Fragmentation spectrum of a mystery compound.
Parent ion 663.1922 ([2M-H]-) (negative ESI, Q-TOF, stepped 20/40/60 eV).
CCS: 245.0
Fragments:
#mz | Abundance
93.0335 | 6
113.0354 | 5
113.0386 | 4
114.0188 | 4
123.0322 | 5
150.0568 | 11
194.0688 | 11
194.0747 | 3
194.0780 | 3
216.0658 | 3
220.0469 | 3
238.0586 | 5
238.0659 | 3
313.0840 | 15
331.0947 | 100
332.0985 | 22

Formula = C16H16N2O6
Smiles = NC(=O)CC(NC(=O)c1ccc(COc2ccccc2)o1)C(=O)O
Name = 3-carbamoyl-2-{[5-(phenoxymethyl)furan-2-yl]formamido}propanoic acid
